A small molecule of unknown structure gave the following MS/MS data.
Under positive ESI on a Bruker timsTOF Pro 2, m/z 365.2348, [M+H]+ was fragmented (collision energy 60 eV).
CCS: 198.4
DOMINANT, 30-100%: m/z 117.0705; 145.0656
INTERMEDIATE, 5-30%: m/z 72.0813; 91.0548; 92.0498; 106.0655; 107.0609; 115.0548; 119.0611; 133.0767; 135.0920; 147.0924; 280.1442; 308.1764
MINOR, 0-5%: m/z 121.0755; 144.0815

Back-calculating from [M+H]+, 365.2348 - 1.0073 yields a neutral mass of 364.2275 Da.
Filtering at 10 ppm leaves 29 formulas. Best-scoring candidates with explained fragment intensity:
C19H29FN4O2 +0.2 ppm, 92%
C20H33N2O2P -1.2 ppm, 92%
C22H28N4O +3.3 ppm, 94%
Candidate C22H28N4O preferred (+3.3 ppm, RDBE 11); candidates such as C19H29FN4O2 achieve the same coverage only with more heteroatom kinds.
Main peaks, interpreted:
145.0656 C10H9O+, loss of C12H20N4
119.0611 C7H7N2+, loss of C15H22N2O
117.0705 C9H9+, loss of C13H20N4O
115.0548 C9H7+, loss of C13H22N4O
72.0813 C4H10N+, loss of C18H19N3O
Which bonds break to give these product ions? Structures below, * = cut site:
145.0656 *C(=O)c1ccc2c(c1)CCC2
117.0705 *c1ccc2c(c1)CCC2
115.0548 *c1ccc2c(c1)CCC2
Taken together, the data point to N-{[6-(4-methyl-1,4-diazepan-1-yl)pyridin-3-yl]methyl}-2,3-dihydro-1H-indene-5-carboxamide (C22H28N4O; CN1CCCN(c2ccc(CNC(=O)c3ccc4c(c3)CCC4)cn2)CC1).
